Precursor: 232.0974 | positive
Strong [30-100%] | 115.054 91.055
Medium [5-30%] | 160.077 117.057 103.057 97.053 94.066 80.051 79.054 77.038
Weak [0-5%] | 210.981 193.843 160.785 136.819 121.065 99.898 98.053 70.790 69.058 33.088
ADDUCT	[M+H-H2O]+
FORMULA	C13H15NO4
FRAGMENTS	117.057 C8H7N+; 91.055 C7H7+; 77.038 C6H5+
DIAGNOSTIC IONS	77.038 = phenyl
SMILES	Cc1ccccc1OCC(=O)NC1(C(=O)O)CC1
INSTRUMENT	Bruker timsTOF Pro 2
COLLISION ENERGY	60 eV
CCS	157.2
